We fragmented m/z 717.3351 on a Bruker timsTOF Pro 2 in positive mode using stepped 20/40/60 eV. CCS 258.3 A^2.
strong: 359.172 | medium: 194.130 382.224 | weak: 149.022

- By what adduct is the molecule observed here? [2M+H]+
- Candidate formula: C18H22N4O4
- Structural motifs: amide; benzene ring
- Suggested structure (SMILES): Cn1c(CC2CCCCC2NC(=O)c2cccc3c2OCO3)n[nH]c1=O
